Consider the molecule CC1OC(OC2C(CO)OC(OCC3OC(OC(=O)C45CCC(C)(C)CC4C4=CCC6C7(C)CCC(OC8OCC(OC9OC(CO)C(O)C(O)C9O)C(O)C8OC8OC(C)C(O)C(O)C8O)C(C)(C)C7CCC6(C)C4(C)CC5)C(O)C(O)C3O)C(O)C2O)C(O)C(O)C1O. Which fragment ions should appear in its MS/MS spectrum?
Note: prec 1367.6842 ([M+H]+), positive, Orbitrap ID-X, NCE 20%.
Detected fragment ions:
- >30%: 129.0541 [C6H9O3+] 293.1228 [C12H21O8+] 279.1073 [C11H19O8+] 309.1177 [C12H21O9+] 85.0280 [C4H5O2+] 147.0647 [C6H11O4+] 273.0968 [C12H17O7+] 111.0436 [C6H7O2+]
